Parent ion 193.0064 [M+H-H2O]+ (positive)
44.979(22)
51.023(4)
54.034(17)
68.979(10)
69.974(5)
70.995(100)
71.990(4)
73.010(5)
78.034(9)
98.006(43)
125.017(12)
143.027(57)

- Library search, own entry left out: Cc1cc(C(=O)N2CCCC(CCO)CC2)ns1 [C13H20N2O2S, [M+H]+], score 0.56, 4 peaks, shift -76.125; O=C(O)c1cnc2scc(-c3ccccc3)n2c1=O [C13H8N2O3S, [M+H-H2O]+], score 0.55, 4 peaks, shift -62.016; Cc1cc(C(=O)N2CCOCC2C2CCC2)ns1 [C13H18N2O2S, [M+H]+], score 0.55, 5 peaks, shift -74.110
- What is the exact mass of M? 210.0099
- Formula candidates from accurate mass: C8H6N2O3S (-1.1 ppm), C6H8FO5P (+1.7 ppm), C8H3F5O (-3.4 ppm); 7 CHNOPSFCl formulas within 5 ppm
- From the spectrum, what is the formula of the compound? C8H6N2O3S
- Structure, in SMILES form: Cc1csc2ncc(C(=O)O)c(=O)n12
- Instrument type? Orbitrap ID-X
- CE: NCE 60
